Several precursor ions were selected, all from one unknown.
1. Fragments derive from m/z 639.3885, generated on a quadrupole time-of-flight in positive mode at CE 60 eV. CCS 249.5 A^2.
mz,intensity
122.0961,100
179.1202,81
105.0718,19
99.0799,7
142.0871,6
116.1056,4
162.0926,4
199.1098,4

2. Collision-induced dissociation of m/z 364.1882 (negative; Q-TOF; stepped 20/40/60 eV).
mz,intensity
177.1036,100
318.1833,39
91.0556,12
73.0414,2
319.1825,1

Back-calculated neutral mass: 319.1906 from 639.3885 as [2M+H]+; 319.1900 from 364.1882 as [M+HCOO]-.
Q: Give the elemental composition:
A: C17H25N3O3
Q: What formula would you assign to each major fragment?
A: from the [2M+H]+ precursor, 179.1202 C10H15N2O+; 142.0871 C7H12NO2+; 122.0961 C8H12N+; 105.0718 C8H9+; 99.0799 C6H11O+
Q: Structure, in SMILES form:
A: CC(NC(=O)NCC(=O)NCCc1ccccc1)C1CCCO1
